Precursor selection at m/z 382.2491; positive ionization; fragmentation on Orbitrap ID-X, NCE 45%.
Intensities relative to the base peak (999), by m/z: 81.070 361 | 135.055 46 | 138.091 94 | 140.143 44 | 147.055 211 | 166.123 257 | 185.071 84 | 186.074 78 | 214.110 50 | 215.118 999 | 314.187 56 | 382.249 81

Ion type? [M+H]+
Molecular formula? C23H31N3O2
What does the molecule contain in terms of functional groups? amide, aniline nitrogen, benzene ring, piperidine, pyrrolidine
Compound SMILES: CC1(C2CC2)CCN(C(=O)C(=O)Nc2ccc(N3CC4CCC3C4)cc2)CC1
